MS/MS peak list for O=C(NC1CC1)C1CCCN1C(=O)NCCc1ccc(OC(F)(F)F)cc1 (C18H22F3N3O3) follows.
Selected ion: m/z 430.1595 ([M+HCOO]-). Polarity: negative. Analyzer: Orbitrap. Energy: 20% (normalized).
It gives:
(153.1028,100)
(384.1541,22)
(44.9978,10)
